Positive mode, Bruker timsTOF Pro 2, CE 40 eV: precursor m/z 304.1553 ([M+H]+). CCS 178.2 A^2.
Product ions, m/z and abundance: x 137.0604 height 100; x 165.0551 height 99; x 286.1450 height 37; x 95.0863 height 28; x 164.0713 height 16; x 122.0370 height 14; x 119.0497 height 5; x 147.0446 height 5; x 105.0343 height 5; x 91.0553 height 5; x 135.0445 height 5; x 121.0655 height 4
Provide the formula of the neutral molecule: C17H21NO4
Resolved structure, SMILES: c1c(CNC(=O)C2CC3CCC2C3)ccc(C(=O)O)c1OC
